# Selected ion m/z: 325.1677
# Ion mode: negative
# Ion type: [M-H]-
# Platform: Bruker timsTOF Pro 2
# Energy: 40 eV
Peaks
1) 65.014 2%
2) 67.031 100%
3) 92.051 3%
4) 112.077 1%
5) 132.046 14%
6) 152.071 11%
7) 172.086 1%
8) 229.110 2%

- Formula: C18H22N4O2
- Give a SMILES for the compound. O=C(CNC(=O)C1CCCC1)Nc1ccc(Cn2cccn2)cc1
- What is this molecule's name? 2-(cyclopentylformamido)-N-{4-[(1H-pyrazol-1-yl)methyl]phenyl}acetamide
